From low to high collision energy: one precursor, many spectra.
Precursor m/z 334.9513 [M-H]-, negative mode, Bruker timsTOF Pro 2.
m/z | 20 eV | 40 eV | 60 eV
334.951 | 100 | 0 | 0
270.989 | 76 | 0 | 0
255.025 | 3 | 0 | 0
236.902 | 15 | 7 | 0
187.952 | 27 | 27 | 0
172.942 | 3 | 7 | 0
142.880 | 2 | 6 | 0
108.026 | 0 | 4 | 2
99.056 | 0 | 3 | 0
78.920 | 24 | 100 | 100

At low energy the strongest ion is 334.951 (C10H9BrFN2O3S-), but at high energy 78.920 (Br-) outgrows it.
1. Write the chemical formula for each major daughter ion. 78.920 Br-
2. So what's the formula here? C10H10BrFN2O3S
3. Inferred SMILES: NC(=O)C1(NS(=O)(=O)c2cc(F)ccc2Br)CC1
4. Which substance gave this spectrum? 1-(2-bromo-5-fluorobenzenesulfonamido)cyclopropane-1-carboxamide
